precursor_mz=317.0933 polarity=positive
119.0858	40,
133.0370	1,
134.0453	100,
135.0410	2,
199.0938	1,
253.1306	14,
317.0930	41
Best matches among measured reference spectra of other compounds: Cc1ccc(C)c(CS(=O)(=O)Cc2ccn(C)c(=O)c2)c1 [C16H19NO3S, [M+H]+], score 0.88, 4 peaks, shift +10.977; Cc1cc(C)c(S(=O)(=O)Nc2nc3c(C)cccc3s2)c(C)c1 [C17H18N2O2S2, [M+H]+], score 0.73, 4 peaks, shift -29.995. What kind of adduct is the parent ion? [M+Na]+. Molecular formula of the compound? C14H18N2O3S. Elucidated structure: Cc1ccc(C)c(CS(=O)(=O)C(C)c2nnc(C)o2)c1. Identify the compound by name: 2-{1-[(2,5-dimethylphenyl)methanesulfonyl]ethyl}-5-methyl-1,3,4-oxadiazole. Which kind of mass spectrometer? Bruker timsTOF Pro 2. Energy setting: 20 eV. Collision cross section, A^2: 168.9.
